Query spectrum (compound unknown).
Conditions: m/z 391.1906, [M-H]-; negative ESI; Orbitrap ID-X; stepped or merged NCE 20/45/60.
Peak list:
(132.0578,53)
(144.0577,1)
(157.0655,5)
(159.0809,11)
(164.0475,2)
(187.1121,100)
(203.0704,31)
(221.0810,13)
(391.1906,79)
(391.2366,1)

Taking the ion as [M-H]-, the neutral mass is 391.1906 + 1.0073 = 392.1979 Da.
Q: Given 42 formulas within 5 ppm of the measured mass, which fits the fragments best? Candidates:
C20H29ClN4O2 -0.1 ppm, 100%
C19H29N4O3P +0.4 ppm, 100%
C18H25FN6O3 +1.7 ppm, 100%
C23H30F2OS -1.7 ppm, 100%
C25H28O4 -2.3 ppm, 100%
Coverage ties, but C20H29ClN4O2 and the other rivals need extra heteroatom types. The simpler C25H28O4 is right (-2.3 ppm; RDBE 12).
Fragment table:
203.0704 C12H11O3-, loss of C13H16O
187.1121 C13H15O-, loss of C12H12O3
159.0809 C11H11O-, loss of C14H16O3
157.0655 C11H9O-, loss of C14H18O3
132.0578 C9H8O-, loss of C16H19O3
Product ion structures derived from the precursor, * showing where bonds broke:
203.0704 *Oc1c(C(*)=O)ccc(O)c1CC=C(C)C
187.1121 *CC(*)c1ccc(O)c(CC=C(C)C)c1
159.0809 *c1ccc(O)c(CC=C(C)C)c1
157.0655 *c1ccc(O)c(CC=C(C)C)c1*
Answer: Glabrol; C25H28O4; CC(C)=CCc1cc(C2CC(=O)c3ccc(O)c(CC=C(C)C)c3O2)ccc1O
